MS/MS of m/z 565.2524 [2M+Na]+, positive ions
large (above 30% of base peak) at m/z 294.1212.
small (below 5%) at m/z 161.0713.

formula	C15H17N3O2
rdbe	9
groups	amide, methoxy, pyridine
smiles	COc1ccc(C)nc1NC(=O)CCc1cccnc1
instrument	Bruker timsTOF Pro 2
collision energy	20/40/60 eV combined
ccs	222.7
